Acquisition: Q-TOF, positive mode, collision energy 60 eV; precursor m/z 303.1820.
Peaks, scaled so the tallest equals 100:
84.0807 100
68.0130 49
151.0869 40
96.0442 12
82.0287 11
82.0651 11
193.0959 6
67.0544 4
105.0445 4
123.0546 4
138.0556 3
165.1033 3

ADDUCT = [M+H]+
NEUTRAL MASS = 302.1743
PRECURSOR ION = C16H23N4O2+
FRAGMENTS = 151.0869 C8H11N2O+, 84.0807 C5H10N+, 68.0130 C3H2NO+
FORMULA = C16H22N4O2
RDBE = 8
GROUPS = amide, pyrrolidine, pyrazole
SMILES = CCc1noc(C)c1C(=O)N1CCCC1Cn1cc(C)cn1
